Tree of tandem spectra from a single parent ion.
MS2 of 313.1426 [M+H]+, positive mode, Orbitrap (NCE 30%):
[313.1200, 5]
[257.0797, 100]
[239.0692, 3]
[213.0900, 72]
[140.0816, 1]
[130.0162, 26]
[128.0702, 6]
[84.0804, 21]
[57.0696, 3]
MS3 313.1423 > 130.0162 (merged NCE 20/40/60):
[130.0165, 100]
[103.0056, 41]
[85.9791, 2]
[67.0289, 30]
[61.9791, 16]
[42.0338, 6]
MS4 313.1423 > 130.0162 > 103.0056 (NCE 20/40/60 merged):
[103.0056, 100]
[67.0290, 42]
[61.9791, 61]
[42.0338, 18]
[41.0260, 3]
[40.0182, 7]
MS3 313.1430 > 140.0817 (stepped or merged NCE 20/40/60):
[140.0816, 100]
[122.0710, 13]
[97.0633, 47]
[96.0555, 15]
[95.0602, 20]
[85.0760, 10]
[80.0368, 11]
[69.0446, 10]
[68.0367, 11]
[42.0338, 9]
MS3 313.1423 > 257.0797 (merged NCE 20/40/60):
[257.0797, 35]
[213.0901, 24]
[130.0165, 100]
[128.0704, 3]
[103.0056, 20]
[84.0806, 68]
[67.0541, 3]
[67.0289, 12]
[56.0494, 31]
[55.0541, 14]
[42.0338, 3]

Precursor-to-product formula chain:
C14H22ClN4O2+ -(C10H17NO2)-> C4H5ClN3+ -(CHN)-> C3H4ClN2+
C14H22ClN4O2+ -(C4H8)-> C10H14ClN4O2+
{"formula": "C14H21ClN4O2", "smiles": "CC(C)(C)OC(=O)N1CCC(Nc2cc(Cl)ncn2)CC1"}
